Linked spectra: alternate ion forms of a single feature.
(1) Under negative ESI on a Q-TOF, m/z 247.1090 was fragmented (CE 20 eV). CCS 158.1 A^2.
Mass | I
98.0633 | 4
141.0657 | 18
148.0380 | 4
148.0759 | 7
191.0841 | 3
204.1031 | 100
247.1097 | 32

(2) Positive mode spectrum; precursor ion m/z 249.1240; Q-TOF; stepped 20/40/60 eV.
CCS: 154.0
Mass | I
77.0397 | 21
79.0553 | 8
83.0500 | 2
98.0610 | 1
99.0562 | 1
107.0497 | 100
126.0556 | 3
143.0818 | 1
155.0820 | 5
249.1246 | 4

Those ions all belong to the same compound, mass 248.1163 from 247.1090 as [M-H]-; 248.1167 from 249.1240 as [M+H]+.
Elemental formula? C13H16N2O3
What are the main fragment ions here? from the [M+H]+ precursor, 155.0820 C7H11N2O2+, 107.0497 C7H7O+, 79.0553 C6H7+, 77.0397 C6H5+
Structure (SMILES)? CC1NC(=O)N(Cc2cccc(O)c2)C(=O)C1C
